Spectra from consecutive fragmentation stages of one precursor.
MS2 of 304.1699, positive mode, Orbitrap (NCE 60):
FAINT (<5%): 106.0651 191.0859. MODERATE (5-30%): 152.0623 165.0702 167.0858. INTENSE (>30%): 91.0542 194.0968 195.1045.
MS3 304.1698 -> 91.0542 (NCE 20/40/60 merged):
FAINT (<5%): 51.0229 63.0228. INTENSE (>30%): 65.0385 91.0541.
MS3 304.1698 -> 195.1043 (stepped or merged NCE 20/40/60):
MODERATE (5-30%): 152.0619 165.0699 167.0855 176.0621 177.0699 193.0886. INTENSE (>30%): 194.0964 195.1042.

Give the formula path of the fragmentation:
C21H22NO+ -(C14H15NO)-> C7H7+
C21H22NO+ -(C7H9O)-> C14H13N+
Ion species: [M+H]+. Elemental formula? C21H21NO. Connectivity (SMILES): OC(c1ccccc1)(c1ccccc1)C(N)Cc1ccccc1.
